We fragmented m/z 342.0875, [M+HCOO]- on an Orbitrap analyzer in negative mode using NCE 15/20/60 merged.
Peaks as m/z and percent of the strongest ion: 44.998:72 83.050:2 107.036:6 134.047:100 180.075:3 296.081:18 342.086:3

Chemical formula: C11H15N5O3S
Enter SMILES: CSCC1OC(n2cnc3c(N)ncnc32)C(O)C1O
Q: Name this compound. 2-(6-aminopurin-9-yl)-5-(methylsulfanylmethyl)oxolane-3,4-diol
